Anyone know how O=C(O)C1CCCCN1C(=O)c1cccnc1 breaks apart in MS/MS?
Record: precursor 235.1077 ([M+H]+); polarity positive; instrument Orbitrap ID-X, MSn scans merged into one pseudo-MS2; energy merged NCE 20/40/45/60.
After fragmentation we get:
51.0229 (19, C4H3+), 53.0021 (10, C3HO+), 53.0385 (23, C4H5+), 56.0494 (8, C3H6N+), 78.0337 (17, C5H4N+), 80.0493 (23, C5H6N+), 84.0806 (15, C5H10N+), 96.0443 (6, C5H6NO+), 106.0287 (8, C6H4NO+), 108.0443 (65, C6H6NO+), 124.0392 (31, C6H6NO2+), 235.1078 (100, C12H15N2O3+)
